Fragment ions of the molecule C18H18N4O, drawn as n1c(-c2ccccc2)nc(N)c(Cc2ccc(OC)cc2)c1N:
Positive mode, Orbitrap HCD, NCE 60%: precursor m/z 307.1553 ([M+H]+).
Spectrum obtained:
<peaks>
#1 peak 79.029 0.08
#2 peak 96.055 0.52
#3 peak 104.049 0.89
#4 peak 121.064 0.32
#5 peak 121.075 0.09
#6 peak 186.090 0.05
#7 peak 199.097 1.00
#8 peak 263.129 0.05
#9 peak 292.132 0.03
</peaks>
